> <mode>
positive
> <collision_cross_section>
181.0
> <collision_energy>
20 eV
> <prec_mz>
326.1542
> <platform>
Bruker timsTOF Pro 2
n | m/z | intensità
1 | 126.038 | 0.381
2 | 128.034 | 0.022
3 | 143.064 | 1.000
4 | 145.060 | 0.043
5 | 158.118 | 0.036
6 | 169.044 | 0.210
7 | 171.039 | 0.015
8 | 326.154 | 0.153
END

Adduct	[M+H]+
Formula	C15H23N3O3S
Smiles	CCc1nc(CNC(=O)NC2CCOC3(CCOC3)C2)cs1
